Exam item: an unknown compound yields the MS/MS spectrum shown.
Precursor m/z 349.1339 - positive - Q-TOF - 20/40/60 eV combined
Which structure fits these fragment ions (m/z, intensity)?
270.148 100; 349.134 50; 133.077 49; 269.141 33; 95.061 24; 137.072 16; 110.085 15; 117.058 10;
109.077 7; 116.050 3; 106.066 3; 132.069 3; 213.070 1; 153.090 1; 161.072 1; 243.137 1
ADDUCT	[M+H]+
FORMULA	C16H20N4O3S
SMILES	Cn1cc(CCC(=O)Nc2cccc3c2CCN3S(C)(=O)=O)cn1
